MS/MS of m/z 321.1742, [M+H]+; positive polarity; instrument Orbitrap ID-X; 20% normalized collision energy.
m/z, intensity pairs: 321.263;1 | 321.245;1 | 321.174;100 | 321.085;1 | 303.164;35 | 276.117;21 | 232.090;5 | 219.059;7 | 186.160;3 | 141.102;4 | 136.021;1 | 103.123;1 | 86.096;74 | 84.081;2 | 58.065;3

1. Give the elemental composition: C16H24N4OS
2. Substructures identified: amide; secondary amine; tertiary amine; benzene ring; thiazole
3. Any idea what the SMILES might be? c12ccccc1nc(C(=O)NCCCNCCCN(C)C)s2
